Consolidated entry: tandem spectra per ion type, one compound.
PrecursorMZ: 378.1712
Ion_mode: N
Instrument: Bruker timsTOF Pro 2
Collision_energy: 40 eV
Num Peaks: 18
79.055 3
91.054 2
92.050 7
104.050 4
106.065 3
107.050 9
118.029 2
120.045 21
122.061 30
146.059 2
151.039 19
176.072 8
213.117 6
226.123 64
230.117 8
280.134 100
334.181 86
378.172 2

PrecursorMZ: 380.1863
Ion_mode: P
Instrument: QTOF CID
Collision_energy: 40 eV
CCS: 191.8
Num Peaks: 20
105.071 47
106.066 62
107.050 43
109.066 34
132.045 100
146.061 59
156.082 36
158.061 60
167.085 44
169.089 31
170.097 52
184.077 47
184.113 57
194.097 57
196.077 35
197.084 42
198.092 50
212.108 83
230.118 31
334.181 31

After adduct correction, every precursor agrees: 379.1785 from 378.1712 as [M-H]-; 379.1790 from 380.1863 as [M+H]+.
Q: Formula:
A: C23H25NO4
Q: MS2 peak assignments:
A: from the [M-H]- precursor, 334.181 C22H24NO2-; 280.134 C18H18NO2-; 226.123 C15H16NO-; 122.061 C7H8NO-; 120.045 C7H6NO-
Q: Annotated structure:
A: O=C(Nc1cccc(COCCc2ccccc2)c1)C1CC2(C1)CC2C(=O)O
